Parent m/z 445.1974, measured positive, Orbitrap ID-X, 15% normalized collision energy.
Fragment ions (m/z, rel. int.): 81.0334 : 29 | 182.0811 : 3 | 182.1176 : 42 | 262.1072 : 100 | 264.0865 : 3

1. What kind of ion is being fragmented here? [M+H]+
2. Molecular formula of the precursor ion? C23H29N2O7+
3. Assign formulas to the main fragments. 264.0865 C13H14NO5+, 262.1072 C14H16NO4+, 182.1176 C10H16NO2+, 182.0811 C9H12NO3+, 81.0334 C5H5O+
4. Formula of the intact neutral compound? C23H28N2O7
5. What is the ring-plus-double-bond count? 11
6. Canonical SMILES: O1C2C=CC13CN(CC1CCCO1)C(=O)C3C2C(=O)Nc1cc(OC)c(OC)c(OC)c1
